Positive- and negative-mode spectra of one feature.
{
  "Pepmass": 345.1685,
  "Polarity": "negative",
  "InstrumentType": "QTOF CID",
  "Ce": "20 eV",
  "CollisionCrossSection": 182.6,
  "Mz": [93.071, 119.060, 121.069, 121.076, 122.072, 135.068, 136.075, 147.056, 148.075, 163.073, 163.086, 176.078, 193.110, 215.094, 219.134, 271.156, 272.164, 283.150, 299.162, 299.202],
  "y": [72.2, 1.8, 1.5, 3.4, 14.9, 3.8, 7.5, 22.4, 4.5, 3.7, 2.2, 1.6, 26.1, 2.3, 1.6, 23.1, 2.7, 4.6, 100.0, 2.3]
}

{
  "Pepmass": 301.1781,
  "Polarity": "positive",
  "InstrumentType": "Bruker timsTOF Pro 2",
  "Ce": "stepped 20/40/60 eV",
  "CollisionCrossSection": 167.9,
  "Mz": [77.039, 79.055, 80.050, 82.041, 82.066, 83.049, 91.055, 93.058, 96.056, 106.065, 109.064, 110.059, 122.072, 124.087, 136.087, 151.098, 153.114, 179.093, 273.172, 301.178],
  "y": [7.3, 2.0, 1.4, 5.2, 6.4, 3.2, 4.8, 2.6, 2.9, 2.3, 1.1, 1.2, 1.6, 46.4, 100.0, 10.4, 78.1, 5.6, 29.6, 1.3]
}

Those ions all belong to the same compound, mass 300.1703 from 345.1685 as [M+HCOO]-, 300.1708 from 301.1781 as [M+H]+.
formula	C15H20N6O
fragments	from the [M+H]+ precursor, 273.172 C15H21N4O+; 153.114 C7H13N4+; 151.098 C7H11N4+; 136.087 C7H10N3+; 124.087 C6H10N3+
smiles	C#CCCC1(CCC(=O)NCc2nnc3n2CCCC3)N=N1
name	3-[3-(but-3-yn-1-yl)-3H-diazirin-3-yl]-N-({5H,6H,7H,8H-[1,2,4]triazolo[4,3-a]pyridin-3-yl}methyl)propanamide
